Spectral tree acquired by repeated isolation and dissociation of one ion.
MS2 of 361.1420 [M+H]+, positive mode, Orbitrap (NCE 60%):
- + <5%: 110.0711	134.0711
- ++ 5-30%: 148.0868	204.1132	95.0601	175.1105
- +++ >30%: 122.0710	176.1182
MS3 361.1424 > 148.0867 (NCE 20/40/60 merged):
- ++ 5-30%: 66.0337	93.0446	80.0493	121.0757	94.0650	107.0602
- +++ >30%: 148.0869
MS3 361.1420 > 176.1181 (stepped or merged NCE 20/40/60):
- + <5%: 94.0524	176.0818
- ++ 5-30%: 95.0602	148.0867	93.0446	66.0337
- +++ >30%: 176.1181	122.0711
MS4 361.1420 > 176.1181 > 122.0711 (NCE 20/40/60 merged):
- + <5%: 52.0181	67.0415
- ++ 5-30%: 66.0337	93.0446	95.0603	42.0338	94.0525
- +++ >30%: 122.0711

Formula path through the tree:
C18H22ClN4O2+ -(C10H12ClNO2)-> C8H10N3+
C18H22ClN4O2+ -(C8H8ClNO2)-> C10H14N3+ -(C4H6)-> C6H8N3+
Q: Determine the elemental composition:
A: C18H21ClN4O2
Q: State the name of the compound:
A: N-(5-chloro-2-methoxyphenyl)-1-(6-methylpyridazin-3-yl)piperidine-4-carboxamide
Q: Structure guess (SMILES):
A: COc1ccc(Cl)cc1NC(=O)C1CCN(c2ccc(C)nn2)CC1
